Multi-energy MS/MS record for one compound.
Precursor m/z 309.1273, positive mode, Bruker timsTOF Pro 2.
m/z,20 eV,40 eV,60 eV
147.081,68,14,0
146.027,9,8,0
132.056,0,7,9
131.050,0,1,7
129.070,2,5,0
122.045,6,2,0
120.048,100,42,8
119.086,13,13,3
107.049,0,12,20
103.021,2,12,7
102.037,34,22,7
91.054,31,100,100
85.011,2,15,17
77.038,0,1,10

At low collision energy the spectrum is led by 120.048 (C4H10NOS+); at high energy, 91.054 (C7H7+) takes over.
Q: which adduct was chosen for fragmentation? [M+H]+. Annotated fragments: 147.081 C10H11O+, 120.048 C4H10NOS+, 119.086 C9H11+, 107.049 C7H7O+, 103.021 C4H7OS+, 102.037 C4H8NS+, 91.054 C7H7+, 85.011 C4H5S+. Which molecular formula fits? C15H20N2O3S. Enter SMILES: C=CCOc1ccccc1CNC(=O)NC1CCS(=O)C1.
